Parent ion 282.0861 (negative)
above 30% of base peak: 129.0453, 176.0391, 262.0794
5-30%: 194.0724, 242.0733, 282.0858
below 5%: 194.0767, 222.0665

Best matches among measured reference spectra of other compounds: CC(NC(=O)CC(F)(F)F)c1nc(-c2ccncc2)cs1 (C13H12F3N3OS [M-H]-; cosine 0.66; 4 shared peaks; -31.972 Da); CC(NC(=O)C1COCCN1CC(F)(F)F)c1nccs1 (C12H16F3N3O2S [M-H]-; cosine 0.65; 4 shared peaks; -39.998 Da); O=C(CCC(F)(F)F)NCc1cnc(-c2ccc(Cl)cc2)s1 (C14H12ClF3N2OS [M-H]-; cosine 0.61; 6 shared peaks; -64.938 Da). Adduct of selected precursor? [M-H]-. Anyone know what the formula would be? C13H12F3N3O. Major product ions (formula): 262.0794 C13H10F2N3O-, 242.0733 C13H9FN3O-, 222.0665 C13H8N3O-, 194.0724 C12H8N3-, 129.0453 C8H5N2-. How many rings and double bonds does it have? 8. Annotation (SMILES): O=C(NCCCC(F)(F)F)c1ccnc2ccncc12. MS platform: Bruker timsTOF Pro 2. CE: 20 eV. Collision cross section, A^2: 170.6.
